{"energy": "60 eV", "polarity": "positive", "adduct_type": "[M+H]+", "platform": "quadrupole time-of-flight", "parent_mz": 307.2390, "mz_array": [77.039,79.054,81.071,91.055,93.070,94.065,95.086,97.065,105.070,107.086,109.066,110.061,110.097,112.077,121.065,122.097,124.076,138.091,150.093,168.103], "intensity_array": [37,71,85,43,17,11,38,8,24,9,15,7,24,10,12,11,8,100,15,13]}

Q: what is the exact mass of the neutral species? 306.2307
Formula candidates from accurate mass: C15H31FN2O3 (-0.5 ppm), C16H35O3P (-2.1 ppm), C18H30N2O2 (+3.3 ppm); 10 CHNOPSFCl formulas within 10 ppm
Neutral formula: C18H30N2O2
Groups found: urea; pyrrolidine
SMILES: O=C(NCCC1=CCCCCC1)N1CCC2(CCOCC2)C1
